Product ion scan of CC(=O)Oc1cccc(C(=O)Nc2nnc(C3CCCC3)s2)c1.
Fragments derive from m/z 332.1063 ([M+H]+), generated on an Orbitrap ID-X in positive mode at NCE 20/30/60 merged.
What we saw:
above 30% of base peak: 121.0281 [C7H5O2+],163.0388 [C9H7O3+],332.1058 [C16H18N3O3S+] | 5-30%: 111.0436
